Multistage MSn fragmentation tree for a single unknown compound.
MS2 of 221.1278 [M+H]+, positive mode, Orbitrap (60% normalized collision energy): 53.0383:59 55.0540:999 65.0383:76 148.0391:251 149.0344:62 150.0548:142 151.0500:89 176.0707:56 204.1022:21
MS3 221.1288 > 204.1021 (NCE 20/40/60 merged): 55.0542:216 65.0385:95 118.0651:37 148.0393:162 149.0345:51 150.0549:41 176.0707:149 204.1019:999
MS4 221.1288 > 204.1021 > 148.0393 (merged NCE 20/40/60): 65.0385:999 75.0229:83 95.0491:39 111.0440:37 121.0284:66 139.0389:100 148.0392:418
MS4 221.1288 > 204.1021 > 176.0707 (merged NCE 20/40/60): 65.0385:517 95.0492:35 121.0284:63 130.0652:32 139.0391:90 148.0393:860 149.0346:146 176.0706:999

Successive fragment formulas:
C12H17N2O2+ -(H3N)-> C12H14NO2+ -(C4H8)-> C8H6NO2+
C12H17N2O2+ -(H3N)-> C12H14NO2+ -(C2H4)-> C10H10NO2+
{"formula": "C12H16N2O2", "smiles": "NC1CCN(c2ccc(C(=O)O)cc2)CC1"}
